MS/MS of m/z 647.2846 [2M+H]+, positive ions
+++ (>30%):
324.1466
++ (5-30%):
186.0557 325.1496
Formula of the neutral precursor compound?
C17H17N5O2
Determine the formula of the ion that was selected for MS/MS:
C34H35N10O4+
Which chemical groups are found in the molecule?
amide; pyridine; furan
Elucidated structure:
Cc1nc(-c2ccco2)ccc1C(=O)N1CCn2c(C)nnc2C1
Instrument:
Bruker timsTOF Pro 2
CE:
stepped 20/40/60 eV
CCS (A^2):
242.2
